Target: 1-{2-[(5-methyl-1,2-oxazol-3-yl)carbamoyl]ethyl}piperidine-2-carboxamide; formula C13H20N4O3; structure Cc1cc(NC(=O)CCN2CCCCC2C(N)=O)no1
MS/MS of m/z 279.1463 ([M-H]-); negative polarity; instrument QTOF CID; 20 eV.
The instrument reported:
Major (> 30 %) | 97.041 [C4H5N2O-]; 138.092 [C8H12NO-]; 127.088 [C6H11N2O-]
Moderate (5–30 %) | 181.100 [C9H13N2O2-]; 279.144 [C13H19N4O3-]; 138.101
Minor (≤ 5 %) | 82.066 [C5H8N-]; 98.023
Ion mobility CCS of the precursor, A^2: 168.7
